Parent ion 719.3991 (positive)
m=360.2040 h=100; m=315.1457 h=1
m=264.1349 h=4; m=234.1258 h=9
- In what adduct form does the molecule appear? [2M+H]+
- Suggest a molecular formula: C18H25N5O3
- Formula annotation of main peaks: 360.2040 C18H26N5O3+, 264.1349 C13H18N3O3+
- Proposed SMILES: CCc1onc(C)c1NC(=O)C1CC(=O)N(CC)C1c1cnn(C)c1C
- Which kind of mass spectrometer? Bruker timsTOF Pro 2
- Which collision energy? 20 eV
- Collision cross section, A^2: 261.8
